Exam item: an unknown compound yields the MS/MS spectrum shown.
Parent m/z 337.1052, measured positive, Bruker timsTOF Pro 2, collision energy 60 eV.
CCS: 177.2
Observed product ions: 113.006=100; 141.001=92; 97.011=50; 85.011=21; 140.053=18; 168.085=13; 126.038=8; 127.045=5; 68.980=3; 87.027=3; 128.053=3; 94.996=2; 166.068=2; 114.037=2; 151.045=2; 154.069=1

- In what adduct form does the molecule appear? [M+H]+
- Candidate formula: C16H20N2O2S2
- Predicted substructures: carboxylic acid, tertiary amine, piperidine, thiophene, thiazole
- Enter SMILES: Cc1nc(C2CCCN(Cc3ccc(C(=O)O)s3)C2)sc1C
